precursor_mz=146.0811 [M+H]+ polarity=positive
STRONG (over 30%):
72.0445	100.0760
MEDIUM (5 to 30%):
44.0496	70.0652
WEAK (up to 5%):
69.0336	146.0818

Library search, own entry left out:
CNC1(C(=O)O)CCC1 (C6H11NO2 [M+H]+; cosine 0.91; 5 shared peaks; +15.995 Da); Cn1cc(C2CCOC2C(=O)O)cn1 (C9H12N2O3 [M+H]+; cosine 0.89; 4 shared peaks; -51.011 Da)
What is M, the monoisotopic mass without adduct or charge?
145.0739
Deduce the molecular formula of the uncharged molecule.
C6H11NO3
Formula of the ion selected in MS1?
C6H12NO3+
Major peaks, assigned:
100.0760 C5H10NO+, 72.0445 C3H6NO+, 70.0652 C4H8N+
Instrument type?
Orbitrap ID-X
Collision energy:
NCE 30%
